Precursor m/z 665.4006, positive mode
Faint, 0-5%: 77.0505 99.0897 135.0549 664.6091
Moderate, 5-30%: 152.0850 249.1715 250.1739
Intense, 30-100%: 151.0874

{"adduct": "[2M+H]+", "formula": "C16H24N6O2", "fragments": "249.1715 C13H21N4O+; 151.0874 C8H11N2O+", "smiles": "Cc1noc(C2CN(C(=O)c3c(C)n[nH]c3C(C)C)CCN2C)n1", "instrument": "Bruker timsTOF Pro 2", "collision_energy": "60 eV", "ccs": "253.9"}
